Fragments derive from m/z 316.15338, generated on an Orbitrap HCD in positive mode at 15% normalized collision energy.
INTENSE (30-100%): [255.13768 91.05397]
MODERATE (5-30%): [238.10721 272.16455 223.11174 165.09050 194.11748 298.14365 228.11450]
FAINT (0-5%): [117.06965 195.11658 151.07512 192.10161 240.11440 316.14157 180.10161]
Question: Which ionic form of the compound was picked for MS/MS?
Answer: [M+H]+
Question: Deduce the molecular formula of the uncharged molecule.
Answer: C18H21NO4
Question: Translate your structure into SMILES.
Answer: COc1ccc(CCNC(=O)OCc2ccccc2)cc1OC
